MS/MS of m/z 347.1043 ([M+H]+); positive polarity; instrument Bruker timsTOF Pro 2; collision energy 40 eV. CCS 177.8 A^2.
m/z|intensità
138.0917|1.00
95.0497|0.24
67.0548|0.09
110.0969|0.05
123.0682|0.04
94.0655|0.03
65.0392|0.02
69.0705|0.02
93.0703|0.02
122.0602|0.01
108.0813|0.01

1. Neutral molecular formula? C15H17F3N2O2S
2. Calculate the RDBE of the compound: 7
3. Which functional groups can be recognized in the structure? amide; benzene ring; trifluoromethyl; alkyne
4. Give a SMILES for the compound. CC(C)C#CC(=O)NCCN=S(=O)(c1ccccc1)C(F)(F)F
